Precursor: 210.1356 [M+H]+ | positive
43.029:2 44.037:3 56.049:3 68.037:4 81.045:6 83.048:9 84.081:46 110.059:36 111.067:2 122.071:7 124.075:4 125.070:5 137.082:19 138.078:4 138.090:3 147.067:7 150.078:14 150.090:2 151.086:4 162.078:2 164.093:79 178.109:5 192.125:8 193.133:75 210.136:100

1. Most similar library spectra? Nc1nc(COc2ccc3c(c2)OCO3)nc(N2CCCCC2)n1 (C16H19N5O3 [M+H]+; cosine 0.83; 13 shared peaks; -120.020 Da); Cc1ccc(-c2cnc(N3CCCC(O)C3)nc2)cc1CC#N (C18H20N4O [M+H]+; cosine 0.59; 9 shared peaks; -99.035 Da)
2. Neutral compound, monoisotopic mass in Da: 209.1277
3. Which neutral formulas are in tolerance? C6H16FN5O2 (-2.3 ppm), C9H15N5O (+3.2 ppm), C7H20N3O2P (-4.7 ppm)
4. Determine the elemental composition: C9H15N5O
5. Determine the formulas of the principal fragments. 193.133 C9H15N5+; 164.093 C7H10N5+; 137.082 C6H9N4+; 110.059 C4H6N4+; 84.081 C5H10N+
6. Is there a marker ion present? 84.081 = tetrahydropyridinium (piperidine type)
7. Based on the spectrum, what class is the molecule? Amines
8. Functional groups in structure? piperidine; pyrimidine
9. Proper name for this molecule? minoxidil
10. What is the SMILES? N=c1nc(N2CCCCC2)cc(N)n1O
11. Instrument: Orbitrap ID-X
12. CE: merged NCE 20/30/45/60
